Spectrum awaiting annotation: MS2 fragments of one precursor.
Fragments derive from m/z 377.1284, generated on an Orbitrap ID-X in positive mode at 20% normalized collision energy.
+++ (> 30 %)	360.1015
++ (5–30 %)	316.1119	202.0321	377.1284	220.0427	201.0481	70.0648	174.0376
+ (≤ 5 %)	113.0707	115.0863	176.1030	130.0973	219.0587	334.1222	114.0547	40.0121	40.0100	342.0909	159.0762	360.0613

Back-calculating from [M+H]+, 377.1284 - 1.0073 yields a neutral mass of 376.1211 Da.
Elemental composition C17H20N4O4S (+1.6 ppm, RDBE 10), picked from 63 formulas within 5 ppm.
The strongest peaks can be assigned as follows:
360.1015 C17H18N3O4S+, loss of ammonia (H3N)
316.1119 C16H18N3O2S+, loss of CH3NO2
202.0321 C11H8NOS+, loss of C6H13N3O3
201.0481 C11H9N2S+, loss of C6H12N2O4
176.1030 C6H14N3O3+, loss of C11H7NOS
174.0376 C10H8NS+, loss of C7H13N3O4
115.0863 C5H11N2O+, loss of C12H10N2O3S
113.0707 C5H9N2O+, loss of C12H12N2O3S
70.0648 C4H8N+, loss of C13H13N3O4S
Fragments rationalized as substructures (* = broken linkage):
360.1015 *C(=O)NCCCC(NC(=O)Cc1csc(-c2ccccc2)n1)C(=O)O
202.0321 *C(=O)Cc1csc(-c2ccccc2)n1
176.1030 *NC(CCCNC(N)=O)C(=O)O
174.0376 *Cc1csc(-c2ccccc2)n1
Assigned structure NC(=O)NCCCC(NC(=O)Cc1csc(-c2ccccc2)n1)C(=O)O; molecular formula C17H20N4O4S.
